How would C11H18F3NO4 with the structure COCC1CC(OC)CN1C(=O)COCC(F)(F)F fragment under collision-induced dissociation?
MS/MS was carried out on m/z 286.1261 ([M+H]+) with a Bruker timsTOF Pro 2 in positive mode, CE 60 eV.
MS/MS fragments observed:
65.039 4
67.042 11
67.054 11
68.050 4
71.050 6
80.050 25
81.033 3
82.065 95
83.011 63
93.057 4
94.066 19
96.081 4
97.064 4
113.021 100
114.091 5
CCS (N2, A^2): 153.7
